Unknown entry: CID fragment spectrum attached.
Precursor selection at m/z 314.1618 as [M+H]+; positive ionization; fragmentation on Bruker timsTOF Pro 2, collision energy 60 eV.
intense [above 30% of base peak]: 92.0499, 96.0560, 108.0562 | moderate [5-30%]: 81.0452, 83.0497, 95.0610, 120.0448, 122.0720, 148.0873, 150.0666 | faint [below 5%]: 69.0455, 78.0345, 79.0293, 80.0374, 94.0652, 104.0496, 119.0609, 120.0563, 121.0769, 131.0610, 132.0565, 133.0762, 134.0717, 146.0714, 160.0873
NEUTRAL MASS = 313.1539
PRECURSOR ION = C16H20N5O2+
FORMULA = C16H19N5O2
GROUPS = amide, aniline nitrogen, pyridine, pyrimidine
SMILES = Cc1cnccc1C(=O)NC1CCOCC1Nc1ccncn1
